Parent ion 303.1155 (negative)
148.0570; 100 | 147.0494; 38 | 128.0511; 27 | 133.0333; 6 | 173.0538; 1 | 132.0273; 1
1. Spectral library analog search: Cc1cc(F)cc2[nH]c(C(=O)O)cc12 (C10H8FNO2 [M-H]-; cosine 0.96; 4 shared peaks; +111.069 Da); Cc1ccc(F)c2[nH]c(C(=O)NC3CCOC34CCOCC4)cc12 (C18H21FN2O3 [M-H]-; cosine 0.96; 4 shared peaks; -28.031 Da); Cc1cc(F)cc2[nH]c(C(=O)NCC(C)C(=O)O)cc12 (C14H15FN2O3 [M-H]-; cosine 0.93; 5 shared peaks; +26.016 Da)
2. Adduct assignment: [M-H]-
3. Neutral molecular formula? C16H17FN2O3
4. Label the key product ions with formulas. 148.0570 C9H7FN-, 147.0494 C9H6FN-, 133.0333 C8H4FN-, 128.0511 C9H6N-
5. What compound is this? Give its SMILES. Cc1ccc(F)c2[nH]c(C(=O)N3CCC(C)(C(=O)O)C3)cc12
6. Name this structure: 1-(7-fluoro-4-methyl-1H-indole-2-carbonyl)-3-methylpyrrolidine-3-carboxylic acid
7. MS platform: Bruker timsTOF Pro 2
8. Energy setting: 60 eV
9. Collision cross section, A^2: 171.6
